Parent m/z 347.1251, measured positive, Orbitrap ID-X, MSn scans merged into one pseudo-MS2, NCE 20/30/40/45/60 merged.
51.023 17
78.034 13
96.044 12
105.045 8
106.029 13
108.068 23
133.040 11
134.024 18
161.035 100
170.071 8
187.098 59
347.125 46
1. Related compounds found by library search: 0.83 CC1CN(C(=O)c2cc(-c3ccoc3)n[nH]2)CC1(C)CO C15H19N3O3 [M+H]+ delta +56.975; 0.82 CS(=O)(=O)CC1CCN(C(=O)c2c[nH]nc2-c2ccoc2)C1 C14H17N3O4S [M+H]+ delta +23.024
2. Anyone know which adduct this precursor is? [M+H]+
3. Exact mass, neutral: 346.1178
4. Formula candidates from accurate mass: C18H14N6O2 (0.0 ppm), C10H16ClFN10O (-0.8 ppm), C9H20ClFN6O5 (+3.0 ppm), C17H27ClOS2 (-3.9 ppm); 43 CHNOPSFCl formulas within 5 ppm
5. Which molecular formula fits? C18H14N6O2
6. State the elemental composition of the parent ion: C18H15N6O2+
7. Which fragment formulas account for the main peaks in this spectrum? 187.098 C10H11N4+; 161.035 C8H5N2O2+; 133.040 C7H5N2O+; 108.068 C6H8N2+; 51.023 C4H3+
8. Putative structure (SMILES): O=C(Nc1ccc(Nc2ncccn2)cc1)c1cn[nH]c1-c1ccco1
